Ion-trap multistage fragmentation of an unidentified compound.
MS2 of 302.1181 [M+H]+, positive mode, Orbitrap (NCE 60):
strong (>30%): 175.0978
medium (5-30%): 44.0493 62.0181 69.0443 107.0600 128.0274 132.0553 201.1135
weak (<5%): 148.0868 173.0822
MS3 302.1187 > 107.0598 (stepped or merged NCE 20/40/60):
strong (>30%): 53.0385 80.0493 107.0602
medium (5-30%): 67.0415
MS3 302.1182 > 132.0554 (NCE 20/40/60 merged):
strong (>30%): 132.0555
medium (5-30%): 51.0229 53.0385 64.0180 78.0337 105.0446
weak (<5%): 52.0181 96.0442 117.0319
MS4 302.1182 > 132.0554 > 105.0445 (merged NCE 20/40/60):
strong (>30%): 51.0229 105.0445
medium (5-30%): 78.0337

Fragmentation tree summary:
C13H16N7S+ -(C6H10N4S)-> C7H6N3+ -(CHN)-> C6H5N2+
{"formula": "C13H15N7S", "smiles": "Cn1ccc2c(N3CCN(c4cnsn4)CC3)ncnc21", "name": "1-{7-methyl-7H-pyrrolo[2,3-d]pyrimidin-4-yl}-4-(1,2,5-thiadiazol-3-yl)piperazine"}
